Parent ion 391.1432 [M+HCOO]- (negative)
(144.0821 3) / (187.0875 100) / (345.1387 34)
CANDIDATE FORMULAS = C19H23ClN2O2 (+0.6 ppm), C17H19FN4O3 (+2.5 ppm), C17H22N4O2S (-3.9 ppm); 70 CHNOPSFCl formulas within 10 ppm
FORMULA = C17H22N4O2S
NEUTRAL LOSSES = CH2O2 (formic acid from the adduct) to 345.1387
RDBE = 9
SMILES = c1(CCNC(=O)N2CCSCC2)ccc(-c2nc(CC)no2)cc1
NAME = N-{2-[4-(3-ethyl-1,2,4-oxadiazol-5-yl)phenyl]ethyl}thiomorpholine-4-carboxamide
INSTRUMENT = Bruker timsTOF Pro 2
COLLISION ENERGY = 20 eV
CCS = 200.6
